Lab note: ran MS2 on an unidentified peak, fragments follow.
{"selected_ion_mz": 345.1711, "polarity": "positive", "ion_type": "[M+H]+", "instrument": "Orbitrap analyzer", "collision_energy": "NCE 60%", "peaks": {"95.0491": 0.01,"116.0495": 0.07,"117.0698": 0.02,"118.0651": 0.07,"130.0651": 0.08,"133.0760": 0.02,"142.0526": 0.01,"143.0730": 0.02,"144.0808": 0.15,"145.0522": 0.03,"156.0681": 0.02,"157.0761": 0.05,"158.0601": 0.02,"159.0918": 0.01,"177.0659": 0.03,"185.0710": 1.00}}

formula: C21H20N4O
groups: amide; benzene ring; indole; pyrazole
smiles: Cc1cnn(-c2ccccc2)c1C(=O)NCCc1c[nH]c2ccccc12
name: N-[2-(1H-indol-3-yl)ethyl]-4-methyl-1-phenyl-1H-pyrazole-5-carboxamide
